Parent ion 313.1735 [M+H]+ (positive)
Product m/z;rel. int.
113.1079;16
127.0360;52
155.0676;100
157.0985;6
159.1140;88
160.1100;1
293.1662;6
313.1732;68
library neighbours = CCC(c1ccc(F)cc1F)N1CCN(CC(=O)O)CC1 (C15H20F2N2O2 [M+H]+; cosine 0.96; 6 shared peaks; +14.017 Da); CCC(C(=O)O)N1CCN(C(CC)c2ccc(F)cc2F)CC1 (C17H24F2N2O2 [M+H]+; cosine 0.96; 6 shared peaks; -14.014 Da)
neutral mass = 312.1649
formula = C16H22F2N2O2
neutral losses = FH (hydrogen fluoride) to 293.1662
smiles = CCC(c1ccc(F)cc1F)N1CCN(C(C)C(=O)O)CC1
instrument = Bruker timsTOF Pro 2
collision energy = 20 eV
ccs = 170.2
